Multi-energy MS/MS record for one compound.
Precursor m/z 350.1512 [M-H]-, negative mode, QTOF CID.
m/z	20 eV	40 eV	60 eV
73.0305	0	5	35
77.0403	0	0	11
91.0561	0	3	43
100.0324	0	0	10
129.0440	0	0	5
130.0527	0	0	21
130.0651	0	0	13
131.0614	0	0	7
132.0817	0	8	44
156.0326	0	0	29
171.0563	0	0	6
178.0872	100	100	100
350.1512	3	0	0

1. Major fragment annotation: 178.0872 C10H12NO2-; 156.0326 C9H4N2O-; 132.0817 C9H10N-; 130.0651 C9H8N-; 130.0527 C5H8NO3-; 91.0561 C7H7-; 77.0403 C6H5-; 73.0305 C3H5O2-
2. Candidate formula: C20H21N3O3
3. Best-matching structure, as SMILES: CC(C(=O)O)N(Cc1ccccc1)C(=O)Cc1nn(C)c2ccccc12
